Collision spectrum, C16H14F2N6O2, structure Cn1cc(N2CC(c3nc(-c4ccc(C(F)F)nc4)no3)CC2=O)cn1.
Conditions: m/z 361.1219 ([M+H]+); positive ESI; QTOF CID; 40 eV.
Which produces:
+++, > 30 %: 110.0718	150.0467	170.0531 | ++, 5–30 %: 136.0879	164.0823	192.0773 | +, ≤ 5 %: 95.0607	122.0716
